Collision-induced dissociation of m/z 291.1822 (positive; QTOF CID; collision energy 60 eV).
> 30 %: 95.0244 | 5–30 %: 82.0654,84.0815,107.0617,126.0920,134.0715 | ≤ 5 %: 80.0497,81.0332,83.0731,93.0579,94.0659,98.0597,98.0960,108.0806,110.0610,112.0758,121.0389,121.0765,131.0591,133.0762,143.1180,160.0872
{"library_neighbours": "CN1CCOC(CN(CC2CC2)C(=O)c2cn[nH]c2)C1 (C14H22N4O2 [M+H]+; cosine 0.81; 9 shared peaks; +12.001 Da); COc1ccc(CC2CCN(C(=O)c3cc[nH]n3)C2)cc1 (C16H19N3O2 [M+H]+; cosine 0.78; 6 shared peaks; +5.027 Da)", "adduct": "[M+H]+", "neutral_mass": "290.1743", "candidate_formulas": "C12H23FN4O3 (-1.7 ppm), C15H22N4O2 (+2.2 ppm), C15H30OS2 (+3.8 ppm); 11 CHNOPSFCl formulas within 10 ppm", "formula": "C15H22N4O2", "fragments": "134.0715 C7H8N3+, 126.0920 C7H12NO+, 95.0244 C4H3N2O+", "rdbe": "7", "smiles": "CN1CCC(CNC(=O)c2ccnn2C2CCC2)CC1=O"}
